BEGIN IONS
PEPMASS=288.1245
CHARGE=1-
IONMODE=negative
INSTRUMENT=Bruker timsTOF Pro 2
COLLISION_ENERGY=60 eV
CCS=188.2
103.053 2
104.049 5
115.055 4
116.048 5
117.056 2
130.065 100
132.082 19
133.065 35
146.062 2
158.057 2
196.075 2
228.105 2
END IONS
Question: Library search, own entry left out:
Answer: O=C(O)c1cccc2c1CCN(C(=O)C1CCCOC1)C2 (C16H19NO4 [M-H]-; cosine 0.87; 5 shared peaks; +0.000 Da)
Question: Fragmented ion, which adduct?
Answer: [M-H]-
Question: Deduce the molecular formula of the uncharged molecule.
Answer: C16H19NO4
Question: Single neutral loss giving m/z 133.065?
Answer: C7H9NO3
Question: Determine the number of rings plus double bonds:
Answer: 8
Question: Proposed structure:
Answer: O=C(O)c1cccc2c1CCN(C(=O)C1CCOCC1)C2
Question: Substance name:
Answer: 2-(oxane-4-carbonyl)-1,2,3,4-tetrahydroisoquinoline-5-carboxylic acid
